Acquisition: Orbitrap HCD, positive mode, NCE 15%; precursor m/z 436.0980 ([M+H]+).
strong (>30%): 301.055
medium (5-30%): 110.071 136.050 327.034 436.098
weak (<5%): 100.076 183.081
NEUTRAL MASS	435.0906
FORMULA	C18H22BrN5O3
RDBE	10
NAME	Rabusertib
SMILES	Cc1cnc(NC(=O)Nc2cc(Br)c(C)cc2OCC2CNCCO2)cn1
